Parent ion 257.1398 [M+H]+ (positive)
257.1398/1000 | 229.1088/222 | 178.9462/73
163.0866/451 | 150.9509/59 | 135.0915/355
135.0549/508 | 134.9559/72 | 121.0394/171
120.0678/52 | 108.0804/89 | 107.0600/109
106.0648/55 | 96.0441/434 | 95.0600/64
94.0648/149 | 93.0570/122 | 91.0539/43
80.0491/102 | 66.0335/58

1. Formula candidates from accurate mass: C14H16N4O (+0.4 ppm), C6H18ClFN8 (-0.7 ppm), C10H21FO6 (+1.2 ppm), C11H17FN4O2 (-4.0 ppm); 5 CHNOPSFCl formulas within 5 ppm
2. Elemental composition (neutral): C14H16N4O
3. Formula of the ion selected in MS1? C14H17N4O+
4. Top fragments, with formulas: 229.1088 C12H13N4O+, 163.0866 C9H11N2O+, 135.0915 C8H11N2+, 135.0549 C7H7N2O+, 121.0394 C6H5N2O+
5. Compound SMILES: Cn1ncc(C2CCC2)c1C(=O)Nc1ccncc1
6. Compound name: 4-cyclobutyl-1-methyl-N-(pyridin-4-yl)-1H-pyrazole-5-carboxamide
7. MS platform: Orbitrap ID-X
8. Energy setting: NCE 20/30/60 merged
